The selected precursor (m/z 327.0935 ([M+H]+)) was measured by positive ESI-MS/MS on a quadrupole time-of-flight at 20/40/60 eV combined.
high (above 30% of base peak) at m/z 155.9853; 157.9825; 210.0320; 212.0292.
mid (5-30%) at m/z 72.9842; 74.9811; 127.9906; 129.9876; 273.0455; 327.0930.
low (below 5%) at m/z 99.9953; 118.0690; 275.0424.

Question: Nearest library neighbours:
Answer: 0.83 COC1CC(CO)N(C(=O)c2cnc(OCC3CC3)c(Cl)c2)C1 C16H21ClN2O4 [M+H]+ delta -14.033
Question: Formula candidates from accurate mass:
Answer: C15H19ClN2O2S (+2.0 ppm), C11H17F2N2O5P (+5.9 ppm), C17H20Cl2O2 (+6.7 ppm); 82 CHNOPSFCl formulas within 10 ppm
Question: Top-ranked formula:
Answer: C15H19ClN2O2S
Question: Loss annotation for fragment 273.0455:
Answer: C4H6
Question: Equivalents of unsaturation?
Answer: 7
Question: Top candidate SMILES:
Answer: C(=O)(c1cnc(OCC2CC2)c(Cl)c1)N1CCCSCC1
